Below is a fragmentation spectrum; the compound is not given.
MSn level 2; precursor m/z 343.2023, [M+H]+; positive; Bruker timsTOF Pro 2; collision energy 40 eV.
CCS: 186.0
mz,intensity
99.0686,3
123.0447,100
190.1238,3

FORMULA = C20H26N2O3
RDBE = 9
SMILES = CCc1ccc(C(=O)N(C)CC2OCCN(C)C2c2ccccc2)o1
